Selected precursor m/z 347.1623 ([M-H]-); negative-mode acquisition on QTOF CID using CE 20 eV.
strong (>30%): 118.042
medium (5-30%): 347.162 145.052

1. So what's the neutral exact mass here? 348.1699
2. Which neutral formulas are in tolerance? C19H20N6O (-0.8 ppm), C24H22F2 (+1.8 ppm), C12H25N6O4P (+6.0 ppm), C10H27Cl2FN8 (-6.9 ppm); 50 CHNOPSFCl formulas within 10 ppm
3. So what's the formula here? C19H20N6O
4. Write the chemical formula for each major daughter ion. 145.052 C7H5N4-
5. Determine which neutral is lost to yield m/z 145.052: C12H14N2O
6. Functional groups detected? amide, tertiary amine, benzene ring, pyridine, pyrrolidine
7. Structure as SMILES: O=C(NC1CCN(Cc2ccccc2)C1)c1cccnc1-n1cncn1
8. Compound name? N-(1-benzylpyrrolidin-3-yl)-2-(1H-1,2,4-triazol-1-yl)pyridine-3-carboxamide
